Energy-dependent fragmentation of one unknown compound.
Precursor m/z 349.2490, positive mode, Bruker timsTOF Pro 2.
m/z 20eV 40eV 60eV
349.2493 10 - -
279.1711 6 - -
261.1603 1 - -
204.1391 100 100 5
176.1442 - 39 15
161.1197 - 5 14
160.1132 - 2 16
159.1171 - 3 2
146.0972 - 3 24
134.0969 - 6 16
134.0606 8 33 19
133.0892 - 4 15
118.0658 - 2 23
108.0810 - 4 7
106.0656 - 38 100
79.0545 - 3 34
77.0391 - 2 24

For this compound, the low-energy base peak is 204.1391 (C13H18NO+) and the high-energy base peak is 106.0656 (C7H8N+).
{"adduct": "[M+H]+", "fragments": "204.1391 C13H18NO+; 176.1442 C12H18N+; 161.1197 C11H15N+; 160.1132 C11H14N+; 146.0972 C10H12N+; 134.0969 C9H12N+; 134.0606 C8H8NO+; 133.0892 C9H11N+", "formula": "C20H32N2O3", "smiles": "Cc1c(NC(C)C(C)C)cccc1C(=O)NCC(O)C1CCOCC1", "name": "N-[2-hydroxy-2-(oxan-4-yl)ethyl]-2-methyl-3-[(3-methylbutan-2-yl)amino]benzamide"}
